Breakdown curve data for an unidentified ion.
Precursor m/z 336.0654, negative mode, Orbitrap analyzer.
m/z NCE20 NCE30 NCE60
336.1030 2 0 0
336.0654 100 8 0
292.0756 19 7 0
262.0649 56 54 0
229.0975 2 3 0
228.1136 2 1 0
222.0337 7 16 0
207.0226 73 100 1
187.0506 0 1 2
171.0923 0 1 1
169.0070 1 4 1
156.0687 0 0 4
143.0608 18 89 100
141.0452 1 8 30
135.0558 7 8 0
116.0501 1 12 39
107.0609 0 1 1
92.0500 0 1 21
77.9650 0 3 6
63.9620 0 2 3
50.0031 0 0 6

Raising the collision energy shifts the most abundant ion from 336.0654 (C14H14N3O5S-) to 143.0608 (C9H7N2-).
{"adduct": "[M-H]-", "formula": "C14H15N3O5S", "smiles": "C1CC(NS(=O)(=O)c2cnn(-c3ccccc3)c2)(C(=O)O)CO1"}
